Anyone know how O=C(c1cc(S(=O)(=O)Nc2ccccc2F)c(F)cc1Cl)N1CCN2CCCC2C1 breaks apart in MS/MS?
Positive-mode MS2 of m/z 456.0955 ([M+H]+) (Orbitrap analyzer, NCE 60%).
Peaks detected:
# mz intensity ion
84.0808 143 C5H10N+
96.0808 208 C6H10N+
125.1074 422 C7H13N2+
155.9776 999
156.9854 117
187.9676 188
239.0514 240
240.0028 708
269.0500 303
282.0941 308
329.9808 153 C13H7ClF2NO3S+
